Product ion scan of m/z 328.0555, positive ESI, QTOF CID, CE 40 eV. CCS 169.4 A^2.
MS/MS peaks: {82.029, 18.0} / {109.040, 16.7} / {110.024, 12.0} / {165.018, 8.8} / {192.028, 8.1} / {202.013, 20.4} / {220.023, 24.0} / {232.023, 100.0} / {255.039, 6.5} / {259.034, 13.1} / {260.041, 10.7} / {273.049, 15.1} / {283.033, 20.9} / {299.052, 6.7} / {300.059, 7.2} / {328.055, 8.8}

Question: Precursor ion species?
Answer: [M+H]+
Question: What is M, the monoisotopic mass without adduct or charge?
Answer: 327.0478
Question: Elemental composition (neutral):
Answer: C16H10FN3O2S
Question: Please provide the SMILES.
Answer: c1conc1Cc1nc2scc(-c3ccc(F)cc3)c2c(=O)[nH]1
